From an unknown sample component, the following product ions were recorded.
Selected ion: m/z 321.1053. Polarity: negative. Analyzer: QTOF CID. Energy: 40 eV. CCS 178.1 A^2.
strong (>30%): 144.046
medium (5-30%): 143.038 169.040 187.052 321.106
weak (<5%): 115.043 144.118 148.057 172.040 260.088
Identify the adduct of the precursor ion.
[M-H]-
Molecular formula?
C19H15FN2O2
Exam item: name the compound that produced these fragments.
N-(6-fluoro-2,3-dihydro-1H-inden-1-yl)-4-oxo-1,4-dihydroquinoline-3-carboxamide
SMILES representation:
O=C(NC1CCc2ccc(F)cc21)c1c[nH]c2ccccc2c1=O
